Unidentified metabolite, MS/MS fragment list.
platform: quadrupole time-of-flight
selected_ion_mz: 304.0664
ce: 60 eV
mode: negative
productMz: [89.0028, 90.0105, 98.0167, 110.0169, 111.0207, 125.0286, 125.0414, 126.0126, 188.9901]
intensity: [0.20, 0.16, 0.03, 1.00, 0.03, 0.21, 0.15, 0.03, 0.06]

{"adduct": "[M-H]-", "formula": "C12H16FNO5S", "groups": "carboxylic acid, methoxy, sulfonamide, benzene ring, aryl fluoride", "smiles": "COc1cc(S(=O)(=O)NC(C(=O)O)C(C)C)ccc1F"}
